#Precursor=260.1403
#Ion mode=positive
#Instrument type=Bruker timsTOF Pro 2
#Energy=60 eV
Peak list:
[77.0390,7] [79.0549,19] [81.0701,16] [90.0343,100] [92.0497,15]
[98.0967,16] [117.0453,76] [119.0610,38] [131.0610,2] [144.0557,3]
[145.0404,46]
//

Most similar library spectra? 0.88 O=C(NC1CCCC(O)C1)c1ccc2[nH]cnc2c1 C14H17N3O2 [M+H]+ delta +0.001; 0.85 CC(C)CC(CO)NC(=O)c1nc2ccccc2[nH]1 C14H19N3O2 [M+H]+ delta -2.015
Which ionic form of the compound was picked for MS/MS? [M+H]+
exact_mass_neutral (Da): 259.1321
Formula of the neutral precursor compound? C14H17N3O2
Present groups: amide, alcohol, benzene ring, imidazole
Which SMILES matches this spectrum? c1cccc2nc(C(=O)NC3CCCCC3O)[nH]c12
